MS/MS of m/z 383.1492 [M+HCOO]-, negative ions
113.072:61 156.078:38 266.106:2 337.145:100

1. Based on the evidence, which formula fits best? C16H23ClN4O2
2. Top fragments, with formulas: 337.145 C16H22ClN4O2-, 156.078 C6H10N3O2-, 113.072 C5H9N2O-
3. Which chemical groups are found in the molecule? lactam; tertiary amine; urea; benzene ring; aryl chloride
4. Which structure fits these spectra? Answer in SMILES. c1cc(Cl)ccc1C(CNC(=O)N1CCNC(=O)CC1)N(C)C
5. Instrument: Bruker timsTOF Pro 2
6. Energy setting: stepped 20/40/60 eV
7. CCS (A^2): 189.1
